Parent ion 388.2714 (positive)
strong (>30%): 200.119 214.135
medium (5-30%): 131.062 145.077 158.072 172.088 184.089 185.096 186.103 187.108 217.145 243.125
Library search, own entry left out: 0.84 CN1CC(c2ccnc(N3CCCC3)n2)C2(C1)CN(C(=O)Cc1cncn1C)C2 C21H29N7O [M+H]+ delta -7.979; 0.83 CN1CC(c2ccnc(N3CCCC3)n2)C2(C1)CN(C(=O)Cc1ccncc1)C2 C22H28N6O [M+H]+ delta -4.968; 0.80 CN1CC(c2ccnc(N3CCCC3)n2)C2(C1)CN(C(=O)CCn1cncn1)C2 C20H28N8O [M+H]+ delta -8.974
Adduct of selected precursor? [M+H]+
Molecular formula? C21H33N5O2
Precursor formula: C21H34N5O2+
Detected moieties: amide, methoxy, tertiary amine, pyrrolidine, pyrimidine
Give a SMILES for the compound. COC(C)(C)CC(=O)N1CC2(CN(C)CC2c2ccnc(N3CCCC3)n2)C1
Instrument: Bruker timsTOF Pro 2
Collision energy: 60 eV
CCS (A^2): 199.5
